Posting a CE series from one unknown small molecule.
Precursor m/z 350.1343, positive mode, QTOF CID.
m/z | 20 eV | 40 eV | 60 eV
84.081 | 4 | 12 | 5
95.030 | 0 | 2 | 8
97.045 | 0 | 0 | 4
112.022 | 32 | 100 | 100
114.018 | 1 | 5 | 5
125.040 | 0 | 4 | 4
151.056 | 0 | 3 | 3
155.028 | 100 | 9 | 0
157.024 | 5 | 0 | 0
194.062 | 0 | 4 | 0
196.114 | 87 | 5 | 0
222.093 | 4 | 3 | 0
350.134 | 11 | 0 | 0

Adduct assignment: [M+H]+
Major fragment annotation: 196.114 C11H15FNO+; 112.022 C5H6NS+; 84.081 C5H10N+
Best-fit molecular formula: C17H20FN3O2S
Canonical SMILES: CC(NC(=O)N1CCC(Oc2ccc(F)cc2)CC1)c1nccs1
Identify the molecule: 4-(4-fluorophenoxy)-N-[1-(1,3-thiazol-2-yl)ethyl]piperidine-1-carboxamide
